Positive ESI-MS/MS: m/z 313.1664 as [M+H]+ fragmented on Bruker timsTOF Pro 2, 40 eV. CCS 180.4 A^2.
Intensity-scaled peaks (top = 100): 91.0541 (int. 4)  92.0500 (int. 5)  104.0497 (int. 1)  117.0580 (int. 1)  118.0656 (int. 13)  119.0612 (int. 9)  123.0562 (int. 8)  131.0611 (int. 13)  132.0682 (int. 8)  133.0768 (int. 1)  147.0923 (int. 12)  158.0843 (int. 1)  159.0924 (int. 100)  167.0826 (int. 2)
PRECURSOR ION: C17H21N4O2+
FORMULA: C17H20N4O2
GROUPS: alcohol; aniline nitrogen; benzene ring; pyridine; imidazole
NAME: 2-[(5-{[(1-ethyl-1H-1,3-benzodiazol-2-yl)methyl]amino}pyridin-2-yl)oxy]ethan-1-ol
SMILES: CCn1c(CNc2ccc(OCCO)nc2)nc2ccccc21
